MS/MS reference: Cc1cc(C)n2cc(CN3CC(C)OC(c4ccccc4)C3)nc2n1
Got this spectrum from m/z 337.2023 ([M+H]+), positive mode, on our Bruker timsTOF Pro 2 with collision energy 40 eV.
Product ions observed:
Tall, 30-100% | 160.088 [C9H10N3+]
Medium, 5-30% | 134.072 [C7H8N3+]
Short, 0-5% | 148.087 [C8H10N3+]
Collision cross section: 190.0
